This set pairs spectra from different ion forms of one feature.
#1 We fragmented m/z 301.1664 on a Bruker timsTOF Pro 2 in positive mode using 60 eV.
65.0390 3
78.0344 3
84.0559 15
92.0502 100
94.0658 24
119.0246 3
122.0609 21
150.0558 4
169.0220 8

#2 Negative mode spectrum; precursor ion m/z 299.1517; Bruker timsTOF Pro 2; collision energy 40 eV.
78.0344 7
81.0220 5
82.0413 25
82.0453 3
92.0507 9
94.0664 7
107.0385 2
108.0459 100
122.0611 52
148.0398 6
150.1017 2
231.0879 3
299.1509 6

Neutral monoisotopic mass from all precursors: 300.1591 from 301.1664 as [M+H]+; 300.1590 from 299.1517 as [M-H]-.
formula	C16H20N4O2
fragments	from the [M-H]- precursor, 122.0611 C7H8NO-, 108.0459 C6H6NO-, 94.0664 C6H8N-, 92.0507 C6H6N-, 82.0413 C3H4N3-
smiles	C1(n2nccc2NC(=O)Cn2cccc(C)c2=O)CCCC1
name	N-(1-cyclopentyl-1H-pyrazol-5-yl)-2-(3-methyl-2-oxo-1,2-dihydropyridin-1-yl)acetamide
